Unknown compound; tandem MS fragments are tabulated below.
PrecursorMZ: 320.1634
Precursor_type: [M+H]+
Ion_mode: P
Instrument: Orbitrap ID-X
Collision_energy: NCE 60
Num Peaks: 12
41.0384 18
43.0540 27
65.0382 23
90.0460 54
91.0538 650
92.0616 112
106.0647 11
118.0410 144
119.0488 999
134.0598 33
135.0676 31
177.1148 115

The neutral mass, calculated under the [M+H]+ assumption, is 320.1634 - 1.0073 = 319.1561 Da.
How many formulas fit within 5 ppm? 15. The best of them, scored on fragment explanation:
C16H21F4NO +0.6 ppm, 100%
C14H18FN7O +1.4 ppm, 100%
C11H19F2N7O2 -2.2 ppm, 100%
C21H21NO2 -3.5 ppm, 100%
C12H23FN5O2P -3.8 ppm, 100%
Tie-break: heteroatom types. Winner C21H21NO2 (-3.5 ppm, RDBE 12); runner-up C16H21F4NO needs more element kinds.
Fragment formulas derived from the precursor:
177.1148 C11H15NO+, loss of C10H7O
135.0676 C8H9NO+, loss of C13H13O
134.0598 C8H8NO+, loss of C13H14O
119.0488 C8H7O+, loss of C13H15NO
118.0410 C8H6O+, loss of C13H16NO
92.0616 C7H8+, loss of C14H14NO2
91.0538 C7H7+, loss of C14H15NO2; benzyl/tropylium
90.0460 C7H6+, loss of C14H16NO2
For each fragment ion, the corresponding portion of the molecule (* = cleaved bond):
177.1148 *Cc1cccc(C(=O)NCCC)c1
119.0488 *Cc1cccc(C(*)=O)c1
118.0410 *Cc1cccc(C(*)=O)c1
92.0616 *Cc1cccc(*)c1
Identification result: 3-[(2-naphthyloxy)methyl]-N-propylbenzamide (C21H21NO2) with SMILES CCCNC(=O)c1cccc(COc2ccc3ccccc3c2)c1.
